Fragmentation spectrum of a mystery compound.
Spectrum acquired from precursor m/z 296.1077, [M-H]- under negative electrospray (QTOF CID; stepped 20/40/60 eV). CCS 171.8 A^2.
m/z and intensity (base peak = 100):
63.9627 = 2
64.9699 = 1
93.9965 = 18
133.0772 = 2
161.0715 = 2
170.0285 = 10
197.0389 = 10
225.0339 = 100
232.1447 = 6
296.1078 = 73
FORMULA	C13H19N3O3S
NAME	N-{[3-(methylsulfamoyl)phenyl]methyl}pyrrolidine-1-carboxamide
SMILES	CNS(=O)(=O)c1cccc(CNC(=O)N2CCCC2)c1
